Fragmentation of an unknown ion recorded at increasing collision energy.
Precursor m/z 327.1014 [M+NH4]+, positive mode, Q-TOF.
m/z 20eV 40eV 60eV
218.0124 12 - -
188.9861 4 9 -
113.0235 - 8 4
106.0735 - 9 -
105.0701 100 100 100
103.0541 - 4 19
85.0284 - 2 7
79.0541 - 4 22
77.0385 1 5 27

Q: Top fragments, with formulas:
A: 218.0124 C7H8NO5S+, 105.0701 C8H9+, 103.0541 C8H7+, 79.0541 C6H7+, 77.0385 C6H5+
Q: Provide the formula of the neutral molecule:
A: C14H15NO5S
Q: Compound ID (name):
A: methyl 5-{[(2-methylphenyl)methyl]sulfamoyl}furan-2-carboxylate
Q: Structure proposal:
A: COC(=O)c1ccc(S(=O)(=O)NCc2ccccc2C)o1
